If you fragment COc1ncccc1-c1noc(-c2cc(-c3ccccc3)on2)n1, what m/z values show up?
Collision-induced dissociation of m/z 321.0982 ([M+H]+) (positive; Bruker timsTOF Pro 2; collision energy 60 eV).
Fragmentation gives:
77.0392; 100.0
78.0344; 5.0
89.0391; 70.7
93.0452; 2.2
105.0340; 87.4
114.0469; 14.6
116.0500; 75.3
120.0448; 2.3
127.0421; 9.2
172.0400; 7.3
